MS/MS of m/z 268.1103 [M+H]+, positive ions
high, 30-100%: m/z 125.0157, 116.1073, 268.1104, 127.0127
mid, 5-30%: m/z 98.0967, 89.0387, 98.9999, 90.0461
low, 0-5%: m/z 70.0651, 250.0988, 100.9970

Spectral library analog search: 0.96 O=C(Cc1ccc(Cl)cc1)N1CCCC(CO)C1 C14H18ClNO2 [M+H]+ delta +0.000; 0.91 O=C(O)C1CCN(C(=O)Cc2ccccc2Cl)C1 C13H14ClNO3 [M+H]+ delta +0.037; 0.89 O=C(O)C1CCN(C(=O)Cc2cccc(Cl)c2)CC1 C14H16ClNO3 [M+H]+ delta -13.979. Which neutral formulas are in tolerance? C14H18ClNO2 (+1.6 ppm), C13H18NO3P (+2.2 ppm), C11H19ClFNO3 (-2.7 ppm), C20H13N (-6.6 ppm), C9H18FN3O3S (-8.5 ppm); 19 CHNOPSFCl formulas within 10 ppm. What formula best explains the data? C14H18ClNO2. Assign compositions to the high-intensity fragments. 125.0157 C7H6Cl+, 116.1073 C6H14NO+, 98.0967 C6H12N+. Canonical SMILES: O=C(Cc1ccccc1Cl)N1CCCC(CO)C1. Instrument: Bruker timsTOF Pro 2. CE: 20/40/60 eV combined. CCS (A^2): 156.8.
